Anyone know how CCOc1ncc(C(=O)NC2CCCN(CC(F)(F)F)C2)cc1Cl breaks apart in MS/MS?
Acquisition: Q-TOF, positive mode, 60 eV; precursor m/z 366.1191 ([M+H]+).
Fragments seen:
s, 30-100%: 72.984,127.990,155.985
m, 5-30%: 99.995,110.022,112.037,138.053,166.084
w, 0-5%: 83.011
